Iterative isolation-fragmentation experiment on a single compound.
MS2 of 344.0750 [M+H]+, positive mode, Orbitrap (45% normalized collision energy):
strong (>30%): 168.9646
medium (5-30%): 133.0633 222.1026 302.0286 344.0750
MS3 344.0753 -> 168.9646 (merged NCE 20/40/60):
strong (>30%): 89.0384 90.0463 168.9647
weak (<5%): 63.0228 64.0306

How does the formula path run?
C17H19BrN3+ -(C10H13N3)-> C7H6Br+
1. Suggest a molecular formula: C17H18BrN3
2. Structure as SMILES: CCCn1c(CNc2ccc(Br)cc2)nc2ccccc21
